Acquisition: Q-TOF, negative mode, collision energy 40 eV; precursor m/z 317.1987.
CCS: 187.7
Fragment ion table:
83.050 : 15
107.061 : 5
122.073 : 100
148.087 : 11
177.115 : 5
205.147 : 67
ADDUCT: [M-H]-
CANDIDATE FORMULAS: C17H26N4O2 (+1.3 ppm), C14H27FN4O3 (-2.3 ppm), C15H31N2O3P (-3.9 ppm), C16H31ClN2O2 (-4.5 ppm); 14 CHNOPSFCl formulas within 10 ppm
FORMULA: C17H26N4O2
FRAGMENTS: 205.147 C11H17N4-; 122.073 C6H8N3-; 83.050 C5H7O-
RDBE: 7
GROUPS: amide, alcohol, piperidine, pyrimidine
SMILES: Cc1cc(N2CCC(NC(=O)C(C)(O)C3CC3)CC2)nc(C)n1
